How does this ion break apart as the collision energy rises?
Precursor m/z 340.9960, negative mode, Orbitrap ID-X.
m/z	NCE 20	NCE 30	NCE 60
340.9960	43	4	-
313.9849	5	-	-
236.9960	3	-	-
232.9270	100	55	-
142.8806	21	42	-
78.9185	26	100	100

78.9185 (Br-) becomes the base peak at high energy, while 232.9270 (C7H6BrO2S-) holds that role at low energy.
1. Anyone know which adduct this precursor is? [M-H]-
2. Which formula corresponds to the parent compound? C13H15BrN2O2S
3. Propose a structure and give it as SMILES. Cc1cccc(S(=O)(=O)NC2(C#N)CC2(C)C)c1Br
